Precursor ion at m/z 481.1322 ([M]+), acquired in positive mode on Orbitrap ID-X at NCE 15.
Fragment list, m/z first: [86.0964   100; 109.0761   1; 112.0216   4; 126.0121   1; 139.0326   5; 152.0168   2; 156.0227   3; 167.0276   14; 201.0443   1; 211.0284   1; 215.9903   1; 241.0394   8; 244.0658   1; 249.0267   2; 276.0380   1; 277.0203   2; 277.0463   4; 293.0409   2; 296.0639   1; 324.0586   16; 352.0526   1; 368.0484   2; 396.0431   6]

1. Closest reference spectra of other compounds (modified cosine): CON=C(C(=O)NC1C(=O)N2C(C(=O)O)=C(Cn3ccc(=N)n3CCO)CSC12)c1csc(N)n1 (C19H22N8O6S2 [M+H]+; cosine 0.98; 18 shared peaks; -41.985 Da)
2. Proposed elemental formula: C19H25N6O5S2+
3. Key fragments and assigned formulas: 396.0431 C14H14N5O5S2+, 324.0586 C12H14N5O2S2+, 167.0276 C7H7N2OS+, 139.0326 C6H7N2S+, 86.0964 C5H12N+
4. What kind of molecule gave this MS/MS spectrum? Lactams / Beta lactams
5. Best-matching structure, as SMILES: CON=C(C(=O)NC1C(=O)N2C(C(=O)O)=C(C[N+]3(C)CCCC3)CSC12)c1csc(N)n1
6. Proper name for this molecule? cefepime
